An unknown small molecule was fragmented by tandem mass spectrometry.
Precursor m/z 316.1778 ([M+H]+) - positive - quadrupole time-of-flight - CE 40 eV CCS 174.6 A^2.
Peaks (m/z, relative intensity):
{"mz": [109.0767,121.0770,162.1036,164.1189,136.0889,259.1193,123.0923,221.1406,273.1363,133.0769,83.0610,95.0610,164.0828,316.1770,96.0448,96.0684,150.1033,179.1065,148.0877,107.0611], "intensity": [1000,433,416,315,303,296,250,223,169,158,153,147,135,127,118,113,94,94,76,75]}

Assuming [M+H]+, what neutral mass results? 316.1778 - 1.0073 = 315.1705 Da.
Accurate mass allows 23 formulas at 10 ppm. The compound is C16H21N5O2 (+3.2 ppm, 9 rings plus double bonds).
Subformula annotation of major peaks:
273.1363 C14H17N4O2+, loss of C2H5N
259.1193 C13H15N4O2+, loss of C3H7N
221.1406 C11H17N4O+, loss of C5H5NO
164.1189 C9H14N3+, loss of C7H8N2O2
162.1036 C9H12N3+, loss of C7H10N2O2
136.0889 C7H10N3+, loss of C9H12N2O2
123.0923 C7H11N2+, loss of C9H11N3O2
121.0770 C7H9N2+, loss of C9H13N3O2
109.0767 C6H9N2+, loss of C10H13N3O2
For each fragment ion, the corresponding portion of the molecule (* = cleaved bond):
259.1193 *C(NC(=O)COc1cccnc1)C(*)c1cncn1C
221.1406 *CC(=O)NC1CN(C)CC1c1cncn1C
164.1189 *C1CN(C)CC1c1cncn1C
162.1036 *C1CN(C)CC1c1cncn1C
We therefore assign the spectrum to CN1CC(NC(=O)COc2cccnc2)C(c2cncn2C)C1, a compound of formula C16H21N5O2.
